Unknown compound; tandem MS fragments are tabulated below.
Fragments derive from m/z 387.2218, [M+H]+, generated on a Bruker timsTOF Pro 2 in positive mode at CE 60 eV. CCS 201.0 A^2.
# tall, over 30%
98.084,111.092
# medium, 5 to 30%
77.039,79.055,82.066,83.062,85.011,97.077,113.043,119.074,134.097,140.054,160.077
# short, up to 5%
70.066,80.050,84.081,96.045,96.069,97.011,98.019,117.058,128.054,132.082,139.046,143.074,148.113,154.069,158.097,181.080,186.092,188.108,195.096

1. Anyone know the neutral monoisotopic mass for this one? 386.2140
2. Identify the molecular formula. C21H30N4OS
3. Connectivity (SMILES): n1cc(C(C)C)sc1CN1CCN(CC(=O)Nc2ccccc2CC)CC1
